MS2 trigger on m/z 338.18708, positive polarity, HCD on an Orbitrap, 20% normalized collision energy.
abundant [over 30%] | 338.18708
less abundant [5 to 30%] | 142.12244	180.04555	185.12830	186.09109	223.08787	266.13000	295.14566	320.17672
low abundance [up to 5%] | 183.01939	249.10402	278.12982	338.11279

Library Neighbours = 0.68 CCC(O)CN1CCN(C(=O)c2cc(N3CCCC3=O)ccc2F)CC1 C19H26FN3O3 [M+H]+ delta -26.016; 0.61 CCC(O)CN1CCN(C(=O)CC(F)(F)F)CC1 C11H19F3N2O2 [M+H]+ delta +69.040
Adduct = [M+H]+
Formula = C17H24FN3O3
Fragments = 320.17672 C17H23FN3O2+, 266.13000 C13H17FN3O2+, 180.04555 C9H7FNO2+
Smiles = CCC(CO)N1CCN(C(=O)c2cc(NC(C)=O)ccc2F)CC1
